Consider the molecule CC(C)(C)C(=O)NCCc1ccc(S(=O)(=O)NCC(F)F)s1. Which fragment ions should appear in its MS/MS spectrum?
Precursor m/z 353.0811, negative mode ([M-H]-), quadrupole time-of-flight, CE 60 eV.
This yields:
{"mz_array": [63.9623,64.9706,82.9614,96.0041,97.0118,100.0769,109.0119,110.0068,123.9881,141.9781,143.9938,210.0966],
 "intensity_array": [15.1,35.5,10.3,12.5,74.7,33.7,23.3,23.2,10.4,18.5,100.0,9.7],
 "annotation": ["O2S-","HO2S-","","C5H4S-","C5H5S-","C5H10NO-","C6H5S-","","C2H3FNO2S-","C2H2F2NO2S-","C2H4F2NO2S-",""]}
Ion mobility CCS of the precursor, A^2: 180.6
